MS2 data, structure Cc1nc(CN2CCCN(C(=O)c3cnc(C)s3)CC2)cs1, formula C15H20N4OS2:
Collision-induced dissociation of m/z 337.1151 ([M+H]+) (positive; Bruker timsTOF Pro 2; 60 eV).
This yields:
70.9956 ; intensité 100
98.0065 ; intensité 75
98.0844 ; intensité 5
112.0220 ; intensité 78
126.0011 ; intensité 40
167.9934 ; intensité 3
169.0437 ; intensité 2
195.0591 ; intensité 4
CCS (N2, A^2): 175.7
